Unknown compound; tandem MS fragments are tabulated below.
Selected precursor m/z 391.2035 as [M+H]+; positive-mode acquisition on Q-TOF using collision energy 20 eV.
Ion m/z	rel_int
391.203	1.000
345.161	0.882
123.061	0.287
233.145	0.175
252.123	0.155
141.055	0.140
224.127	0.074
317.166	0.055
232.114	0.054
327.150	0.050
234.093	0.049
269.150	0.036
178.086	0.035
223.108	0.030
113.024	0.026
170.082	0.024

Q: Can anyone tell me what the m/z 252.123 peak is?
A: C13H18NO4+
Q: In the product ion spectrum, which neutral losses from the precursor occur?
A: C2H6O (ethanol) to 345.161
Q: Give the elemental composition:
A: C21H27FN2O4
Q: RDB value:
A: 9
Q: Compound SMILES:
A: CCOC(=O)C1(C(=O)N2CCC(C(=O)NCc3ccc(C)c(F)c3)CC2)CC1
